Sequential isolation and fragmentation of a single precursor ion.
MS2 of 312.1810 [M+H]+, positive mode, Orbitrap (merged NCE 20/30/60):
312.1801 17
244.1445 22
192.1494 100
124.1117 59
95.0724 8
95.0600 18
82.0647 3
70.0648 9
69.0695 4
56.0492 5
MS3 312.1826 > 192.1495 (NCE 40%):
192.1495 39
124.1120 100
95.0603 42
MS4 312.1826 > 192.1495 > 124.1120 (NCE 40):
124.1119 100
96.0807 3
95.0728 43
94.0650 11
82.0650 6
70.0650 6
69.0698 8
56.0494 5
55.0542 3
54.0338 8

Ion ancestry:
C17H22N5O+ -(C6H4N2O)-> C11H18N3+ -(C3H4N2)-> C8H14N+
FORMULA	C17H21N5O
SMILES	N#Cc1ccnc(OCC2CCN(CCn3cccn3)CC2)c1
